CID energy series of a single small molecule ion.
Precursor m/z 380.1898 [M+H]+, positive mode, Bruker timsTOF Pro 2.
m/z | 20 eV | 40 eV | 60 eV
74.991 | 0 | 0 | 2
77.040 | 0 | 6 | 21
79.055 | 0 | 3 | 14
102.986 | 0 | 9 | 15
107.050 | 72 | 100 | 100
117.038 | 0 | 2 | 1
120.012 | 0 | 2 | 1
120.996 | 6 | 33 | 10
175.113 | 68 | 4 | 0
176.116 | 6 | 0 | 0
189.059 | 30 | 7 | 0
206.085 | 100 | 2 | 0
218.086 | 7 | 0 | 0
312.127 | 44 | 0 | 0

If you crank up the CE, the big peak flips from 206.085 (C8H16NO3S+) to 107.050 (C7H7O+).
Base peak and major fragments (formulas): 312.127 C15H22NO4S+; 206.085 C8H16NO3S+; 189.059 C8H13O3S+; 175.113 C12H15O+; 120.996 C3H5O3S+; 107.050 C7H7O+; 102.986 C3H3O2S+; 79.055 C6H7+. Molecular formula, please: C20H29NO4S. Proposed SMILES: O=C(CCS(=O)(=O)C1CCCC1)NCc1ccccc1OC1CCCC1. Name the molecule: 3-(cyclopentanesulfonyl)-N-{[2-(cyclopentyloxy)phenyl]methyl}propanamide.
